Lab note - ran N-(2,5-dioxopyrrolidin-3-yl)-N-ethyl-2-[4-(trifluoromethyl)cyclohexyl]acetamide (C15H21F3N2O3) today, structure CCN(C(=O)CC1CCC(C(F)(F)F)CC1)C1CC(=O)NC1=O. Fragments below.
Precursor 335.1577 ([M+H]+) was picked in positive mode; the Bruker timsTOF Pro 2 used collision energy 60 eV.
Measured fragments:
125.0769 100
103.0371 40
123.0611 40
109.0461 37
97.0455 36
105.0703 28
101.0718 27
79.0544 25
Ion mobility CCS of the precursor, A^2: 176.2
